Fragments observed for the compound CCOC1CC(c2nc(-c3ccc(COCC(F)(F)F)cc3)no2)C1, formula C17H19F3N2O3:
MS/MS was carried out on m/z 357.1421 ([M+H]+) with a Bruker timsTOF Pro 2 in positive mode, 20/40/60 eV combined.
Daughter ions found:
MZ | Rel. Int. | Annotation
--- | --- | ---
71.0492 | 13 | C4H7O+
81.0335 | 11 | C5H5O+
85.0647 | 12 | C5H9O+
89.0387 | 3 | C7H5+
99.0442 | 100 | 
99.0806 | 6 | C6H11O+
127.0756 | 25 | 
231.0742 | 5 | C10H10F3N2O+
257.0540 | 4 | C11H8F3N2O2+
311.1010 | 3 | C15H14F3N2O2+
357.1419 | 30 | C17H20F3N2O3+
Collision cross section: 183.1
